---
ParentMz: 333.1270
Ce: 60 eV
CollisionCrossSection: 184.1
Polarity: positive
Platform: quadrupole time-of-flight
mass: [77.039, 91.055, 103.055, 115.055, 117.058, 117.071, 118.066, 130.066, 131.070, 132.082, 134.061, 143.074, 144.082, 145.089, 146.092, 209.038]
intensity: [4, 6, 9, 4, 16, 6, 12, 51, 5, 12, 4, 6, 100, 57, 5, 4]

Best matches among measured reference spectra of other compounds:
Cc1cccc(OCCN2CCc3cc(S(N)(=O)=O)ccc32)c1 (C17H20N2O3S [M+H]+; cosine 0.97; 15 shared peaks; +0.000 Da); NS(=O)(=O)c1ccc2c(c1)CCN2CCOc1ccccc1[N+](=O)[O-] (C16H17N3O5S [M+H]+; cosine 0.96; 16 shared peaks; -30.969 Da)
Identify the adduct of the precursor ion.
[M+H]+
Neutral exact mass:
332.1195
Q: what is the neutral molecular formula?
C17H20N2O3S
Product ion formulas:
145.089 C10H11N+; 144.082 C10H10N+; 130.066 C9H8N+
Anyone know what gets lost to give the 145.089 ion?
C7H10NO3S
SMILES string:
Cc1ccccc1OCCN1CCc2cc(S(N)(=O)=O)ccc21
